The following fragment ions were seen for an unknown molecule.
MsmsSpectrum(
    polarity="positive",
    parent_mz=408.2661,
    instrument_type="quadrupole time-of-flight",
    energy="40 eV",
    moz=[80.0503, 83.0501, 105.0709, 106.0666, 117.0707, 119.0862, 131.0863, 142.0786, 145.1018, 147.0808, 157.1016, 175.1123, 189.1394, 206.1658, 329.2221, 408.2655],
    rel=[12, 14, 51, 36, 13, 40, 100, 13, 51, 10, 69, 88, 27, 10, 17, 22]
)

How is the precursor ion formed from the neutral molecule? [M+H]+
Which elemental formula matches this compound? C25H33N3O2
Please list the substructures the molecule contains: amide; tertiary amine; benzene ring; pyridine; piperidine
Propose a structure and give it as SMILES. c1cccc(C)c1C1(C(=O)NC2CCN(C(C)c3ccncc3)CC2)CCOCC1
